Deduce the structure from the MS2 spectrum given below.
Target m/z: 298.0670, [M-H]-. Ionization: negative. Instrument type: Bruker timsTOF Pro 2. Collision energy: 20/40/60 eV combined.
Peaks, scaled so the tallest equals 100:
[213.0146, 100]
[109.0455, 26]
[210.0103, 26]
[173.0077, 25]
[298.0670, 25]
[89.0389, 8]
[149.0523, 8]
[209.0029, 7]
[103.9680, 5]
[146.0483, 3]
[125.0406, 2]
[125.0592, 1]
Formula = C12H14FN3O3S
Smiles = Cc1cccc(F)c1S(=O)(=O)Nc1nnc(C(C)C)o1
